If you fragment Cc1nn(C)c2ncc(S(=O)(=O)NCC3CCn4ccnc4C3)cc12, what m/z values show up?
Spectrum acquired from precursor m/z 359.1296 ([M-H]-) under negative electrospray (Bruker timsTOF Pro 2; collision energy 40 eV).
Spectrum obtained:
peak_mz = 121.076,146.060,146.073,148.088,150.014,161.083,178.008,192.024,193.031,210.035,225.046,359.129
relative abundance = 4,7,30,4,4,8,20,3,13,24,100,15
label = C7H9N2-,-,C8H8N3-,C8H10N3-,C6H4N3S-,-,C7H4N3OS-,C8H6N3OS-,-,-,-,C16H19N6O2S-
Collision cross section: 190.1
